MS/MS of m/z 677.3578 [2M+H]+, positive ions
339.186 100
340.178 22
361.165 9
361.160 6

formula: C19H22N4O2
rdbe: 11
instrument: Bruker timsTOF Pro 2
collision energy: 20 eV
